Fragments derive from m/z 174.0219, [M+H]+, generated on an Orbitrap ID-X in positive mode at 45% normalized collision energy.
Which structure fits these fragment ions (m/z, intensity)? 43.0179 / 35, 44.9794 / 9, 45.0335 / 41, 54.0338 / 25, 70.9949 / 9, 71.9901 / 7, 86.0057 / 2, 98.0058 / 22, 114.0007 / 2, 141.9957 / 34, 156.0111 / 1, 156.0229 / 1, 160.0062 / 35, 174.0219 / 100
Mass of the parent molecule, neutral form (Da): 173.0147. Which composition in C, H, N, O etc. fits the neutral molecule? C6H7NO3S. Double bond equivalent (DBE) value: 4. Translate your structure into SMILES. COCc1nc(C(=O)O)cs1.
